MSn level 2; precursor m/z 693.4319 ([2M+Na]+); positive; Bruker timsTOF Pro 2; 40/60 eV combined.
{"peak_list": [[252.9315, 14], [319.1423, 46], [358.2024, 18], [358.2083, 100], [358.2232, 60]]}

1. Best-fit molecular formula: C18H29N3O3
2. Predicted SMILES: O=C(C(C)C(C)(C)C)N1CCC(n2cc(C(=O)OCC)cn2)CC1
